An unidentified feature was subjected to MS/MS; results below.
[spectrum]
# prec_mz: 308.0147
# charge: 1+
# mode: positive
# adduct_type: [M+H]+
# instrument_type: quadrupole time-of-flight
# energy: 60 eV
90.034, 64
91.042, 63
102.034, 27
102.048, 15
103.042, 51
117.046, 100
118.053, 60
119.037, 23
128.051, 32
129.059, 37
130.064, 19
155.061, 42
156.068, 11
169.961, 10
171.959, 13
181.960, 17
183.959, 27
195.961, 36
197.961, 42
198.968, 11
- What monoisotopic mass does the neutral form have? 307.0069
- Peak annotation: 119.037 C5H3N4+
- How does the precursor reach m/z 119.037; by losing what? C6H8BrNO
- What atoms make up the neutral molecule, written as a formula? C11H10BrN5O
- how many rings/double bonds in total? 9
- Groups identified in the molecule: amide, pyridine, aryl bromide
- Compound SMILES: c1(-c2cncc(Br)c2)cn(C2(C(N)=O)CC2)nn1
- Identified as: 1-[4-(5-bromopyridin-3-yl)-1H-1,2,3-triazol-1-yl]cyclopropane-1-carboxamide
